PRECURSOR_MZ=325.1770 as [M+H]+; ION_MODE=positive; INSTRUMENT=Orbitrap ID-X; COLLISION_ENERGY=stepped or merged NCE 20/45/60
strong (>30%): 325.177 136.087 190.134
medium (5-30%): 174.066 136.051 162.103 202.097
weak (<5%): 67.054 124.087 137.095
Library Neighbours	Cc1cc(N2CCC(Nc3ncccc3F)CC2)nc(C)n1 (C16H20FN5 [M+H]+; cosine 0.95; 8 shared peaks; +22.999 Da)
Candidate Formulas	C17H20N6O (-0.4 ppm), C14H29O6P (-1.4 ppm), C16H24N2O5 (+3.7 ppm), C16H33ClS2 (-4.6 ppm); 19 CHNOPSFCl formulas within 5 ppm
Formula	C17H20N6O
Smiles	c1(=O)[nH]c2cccnc2n1C1CCN(c2cc(CC)ncn2)CC1
